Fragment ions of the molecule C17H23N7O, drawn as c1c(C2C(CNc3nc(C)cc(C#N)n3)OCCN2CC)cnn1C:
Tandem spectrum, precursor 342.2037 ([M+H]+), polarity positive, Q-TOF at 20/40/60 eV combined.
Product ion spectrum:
Short: 121.076	148.088	105.045	123.092	151.111	120.058
Medium: 147.067	95.061	297.146	342.204	137.071	126.092	70.066	161.084	136.088
Tall: 196.145	208.145	125.071	109.076	72.081
Collision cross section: 183.4
